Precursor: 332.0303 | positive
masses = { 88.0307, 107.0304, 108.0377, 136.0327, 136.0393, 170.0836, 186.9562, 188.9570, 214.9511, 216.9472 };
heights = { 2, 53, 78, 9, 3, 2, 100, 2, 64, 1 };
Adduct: [M+H]+
Neutral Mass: 331.0219
Formula: C13H15BrFNO3
Precursor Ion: C13H16BrFNO3+
Fragments: 214.9511 C8H5BrFO+; 186.9562 C7H5BrF+; 136.0327 C8H5FO+; 108.0377 C7H5F+; 107.0304 C7H4F+
Smiles: Cc1c(Br)ccc(F)c1C(=O)N1CC(O)CC(O)C1
Instrument: Bruker timsTOF Pro 2
Collision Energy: 60 eV
Ccs: 160.6
